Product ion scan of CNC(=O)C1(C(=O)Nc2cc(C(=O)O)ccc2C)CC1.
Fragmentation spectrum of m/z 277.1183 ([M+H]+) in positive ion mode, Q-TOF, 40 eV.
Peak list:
-----
m=228.067 i=21 (C13H10NO3+)
m=210.055 i=29 (C13H8NO2+)
m=191.083 i=16 (C10H11N2O2+)
m=182.061 i=41 (C12H8NO+)
m=172.076 i=17 (C11H10NO+)
m=160.040 i=58 (C9H6NO2+)
m=154.066 i=12 (C11H8N+)
m=135.045 i=13 (C8H7O2+)
m=134.061 i=64 (C8H8NO+)
m=126.055 i=100 (C6H8NO2+)
m=107.049 i=9 (C7H7O+)
m=106.066 i=81 (C7H8N+)
m=97.029 i=16 (C5H5O2+)
m=79.055 i=15 (C6H7+)
m=77.039 i=11 (C6H5+)
m=69.034 i=55 (C4H5O+)
-----
CCS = 166.6
